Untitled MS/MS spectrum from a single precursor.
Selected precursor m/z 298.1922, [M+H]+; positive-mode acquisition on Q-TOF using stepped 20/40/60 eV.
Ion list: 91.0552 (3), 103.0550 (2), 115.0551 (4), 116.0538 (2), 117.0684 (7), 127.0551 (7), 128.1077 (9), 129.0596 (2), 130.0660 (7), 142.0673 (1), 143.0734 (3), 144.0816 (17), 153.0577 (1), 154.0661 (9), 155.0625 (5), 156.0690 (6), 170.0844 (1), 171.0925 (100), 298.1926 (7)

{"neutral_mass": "297.1841", "formula": "C18H23N3O", "groups": "tertiary amine, benzene ring, pyrazole", "smiles": "Cc1cccc(-c2[nH]ncc2CN2CC(C3CCOC3)C2)c1"}
